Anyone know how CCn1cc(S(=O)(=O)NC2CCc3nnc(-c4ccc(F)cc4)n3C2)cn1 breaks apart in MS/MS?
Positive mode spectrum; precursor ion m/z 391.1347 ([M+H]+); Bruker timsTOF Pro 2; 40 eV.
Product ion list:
95.0604 : 5.1 [C5H7N2+]
111.0556 : 4.8
122.0405 : 4.9
159.0230 : 100.0
161.0194 : 6.2
177.0703 : 23.6
190.0781 : 12.2 [C10H9FN3+]
202.0783 : 17.2 [C11H9FN3+]
204.0930 : 11.3 [C11H11FN3+]
214.0779 : 7.4 [C12H9FN3+]
216.0939 : 85.4 [C12H11FN3+]
231.1048 : 5.2 [C12H12FN4+]
232.1113 : 4.3 [C9H18N3O2S+]
295.0658 : 6.9 [C12H12FN4O2S+]
391.1356 : 20.2 [C17H20FN6O2S+]
CCS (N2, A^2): 190.6
